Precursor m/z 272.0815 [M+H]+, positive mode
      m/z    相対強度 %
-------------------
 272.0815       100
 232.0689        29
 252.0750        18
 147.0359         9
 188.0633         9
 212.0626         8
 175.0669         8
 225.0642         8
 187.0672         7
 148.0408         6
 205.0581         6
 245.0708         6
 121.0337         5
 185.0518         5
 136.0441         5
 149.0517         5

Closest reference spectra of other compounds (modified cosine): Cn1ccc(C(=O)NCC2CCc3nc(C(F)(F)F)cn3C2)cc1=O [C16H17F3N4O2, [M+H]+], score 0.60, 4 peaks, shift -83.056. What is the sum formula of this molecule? C12H9F4N3. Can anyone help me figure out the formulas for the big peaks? 252.0750 C12H9F3N3+, 232.0689 C12H8F2N3+, 212.0626 C12H7FN3+, 188.0633 C10H7FN3+, 187.0672 C11H8FN2+, 185.0518 C11H6FN2+, 175.0669 C10H8FN2+, 147.0359 C8H4FN2+. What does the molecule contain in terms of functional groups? benzene ring; pyrimidine; trifluoromethyl; aryl fluoride. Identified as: 6-fluoro-N-[(1R,2R)-2-(trifluoromethyl)cyclopropyl]quinazolin-4-amine. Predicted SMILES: Fc1ccc2ncnc(NC3CC3C(F)(F)F)c2c1. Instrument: Bruker timsTOF Pro 2. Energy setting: stepped 20/40/60 eV. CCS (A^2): 156.1.
